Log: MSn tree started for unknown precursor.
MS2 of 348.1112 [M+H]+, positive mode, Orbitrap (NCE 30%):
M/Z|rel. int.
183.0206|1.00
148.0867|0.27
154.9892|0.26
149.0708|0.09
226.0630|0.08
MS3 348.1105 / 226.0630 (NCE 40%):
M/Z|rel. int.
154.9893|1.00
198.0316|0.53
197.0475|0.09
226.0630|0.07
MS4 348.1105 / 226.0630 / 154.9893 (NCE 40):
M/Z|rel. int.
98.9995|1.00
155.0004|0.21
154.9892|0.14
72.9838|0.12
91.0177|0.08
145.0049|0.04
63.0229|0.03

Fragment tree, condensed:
C17H19ClN3O3+, minus C6H6N2O gives C11H13ClNO2+, minus C4H9N gives C7H4ClO2+
Molecular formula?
C17H18ClN3O3
SMILES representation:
CCOc1ccc(C(=O)NCCNC(=O)c2ccccn2)cc1Cl
